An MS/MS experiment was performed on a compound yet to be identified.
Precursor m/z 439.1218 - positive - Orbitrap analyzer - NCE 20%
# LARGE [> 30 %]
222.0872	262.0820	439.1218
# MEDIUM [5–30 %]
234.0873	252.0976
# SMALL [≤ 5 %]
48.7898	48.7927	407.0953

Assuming [M+H]+, subtracting the adduct gives 439.1218 - 1.0073 = 438.1145 Da for the neutral.
147 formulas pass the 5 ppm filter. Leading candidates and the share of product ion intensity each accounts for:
C19H25F3O4S2 -0.3 ppm, 99%
C17H22N6O4S2 +0.3 ppm, 99%
C17H14N10O5 -0.8 ppm, 99%
C15H22F4O10 -0.9 ppm, 99%
C19H17F3N4O5 -1.3 ppm, 99%
Same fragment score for C19H17F3N4O5 and C17H14N10O5; reported formula C19H17F3N4O5 (error -1.3 ppm, RDBE 12).
The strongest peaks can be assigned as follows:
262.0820 C12H12N3O4+, loss of C7H6F3NO
234.0873 C11H12N3O3+, loss of C8H6F3NO2
222.0872 C10H12N3O3+, loss of C9H6F3NO2
Structure: C(C(=O)Nc1ccc(OC(F)(F)F)cc1)n1c(=O)c2c(OC)c(C)cnc2n(C)c1=O (C19H17F3N4O5).
